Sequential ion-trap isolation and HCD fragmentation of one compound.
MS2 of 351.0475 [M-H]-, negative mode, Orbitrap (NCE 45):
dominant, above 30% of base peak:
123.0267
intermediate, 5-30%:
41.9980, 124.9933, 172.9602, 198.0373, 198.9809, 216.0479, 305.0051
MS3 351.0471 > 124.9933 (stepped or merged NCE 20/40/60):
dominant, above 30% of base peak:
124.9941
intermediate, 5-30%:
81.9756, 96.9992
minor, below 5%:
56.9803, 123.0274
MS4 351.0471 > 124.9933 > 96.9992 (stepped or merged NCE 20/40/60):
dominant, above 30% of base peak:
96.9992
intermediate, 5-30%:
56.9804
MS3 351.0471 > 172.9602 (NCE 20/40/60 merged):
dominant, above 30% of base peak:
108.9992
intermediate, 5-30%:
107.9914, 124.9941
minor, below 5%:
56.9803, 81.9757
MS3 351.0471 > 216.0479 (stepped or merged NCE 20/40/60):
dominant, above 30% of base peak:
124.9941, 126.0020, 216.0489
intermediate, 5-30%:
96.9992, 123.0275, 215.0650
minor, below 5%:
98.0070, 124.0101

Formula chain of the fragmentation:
C15H15N2O4S2- -(C10H12NO3S)-> C5H3NOS- -(CO)-> C4H3NS-
C15H15N2O4S2- -(C10H12NO2)-> C5H3NO2S2-
- Formula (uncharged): C15H16N2O4S2
- Structure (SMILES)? c1(S(=O)(=O)NC(=O)OCC)cnccc1Sc1cccc(C)c1
- Give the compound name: ethyl {4-[(3-methylphenyl)sulfanyl]-3-pyridinyl}sulfonylcarbamate
